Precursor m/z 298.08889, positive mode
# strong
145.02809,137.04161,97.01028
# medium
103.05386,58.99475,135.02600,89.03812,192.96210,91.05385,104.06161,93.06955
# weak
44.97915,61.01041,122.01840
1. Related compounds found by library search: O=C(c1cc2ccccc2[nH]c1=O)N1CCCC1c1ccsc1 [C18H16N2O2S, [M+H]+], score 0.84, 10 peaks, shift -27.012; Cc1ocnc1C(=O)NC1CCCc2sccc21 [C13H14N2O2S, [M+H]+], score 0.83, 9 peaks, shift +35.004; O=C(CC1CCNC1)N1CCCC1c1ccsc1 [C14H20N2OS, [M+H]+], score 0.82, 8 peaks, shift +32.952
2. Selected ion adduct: [M+H-H2O]+
3. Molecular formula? C17H17NO3S
4. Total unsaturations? 10
5. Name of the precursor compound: N-[2-hydroxy-2-methyl-3-(thiophen-3-yl)propyl]-1-benzofuran-2-carboxamide
6. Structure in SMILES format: c1cccc2oc(C(=O)NCC(C)(O)Cc3ccsc3)cc12
7. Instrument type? Orbitrap ID-X
8. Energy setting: 60% (normalized)
